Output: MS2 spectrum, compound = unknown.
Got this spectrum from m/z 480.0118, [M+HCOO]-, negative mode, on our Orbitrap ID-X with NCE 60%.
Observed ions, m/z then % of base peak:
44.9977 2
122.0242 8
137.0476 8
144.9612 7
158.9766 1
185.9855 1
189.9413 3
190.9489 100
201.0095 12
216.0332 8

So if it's [M+HCOO]-, the molecule itself is 480.0118 - 44.9982 = 435.0136 Da.
formula_candidates=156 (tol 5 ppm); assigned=C17H19Cl2NO4S2; error=+0.8 ppm; rdbe=8
Proposed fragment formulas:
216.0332 C8H10NO4S-, loss of C10H10Cl2O2S
190.9489 C7H5Cl2S-, loss of C11H15NO6S
144.9612 C6H3Cl2-, loss of C12H17NO6S2
The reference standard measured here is N-{2-[(2,4-dichlorobenzyl)sulfanyl]ethyl}-3,4-dimethoxybenzenesulfonamide, C17H19Cl2NO4S2, COc1ccc(S(=O)(=O)NCCSCc2ccc(Cl)cc2Cl)cc1OC.
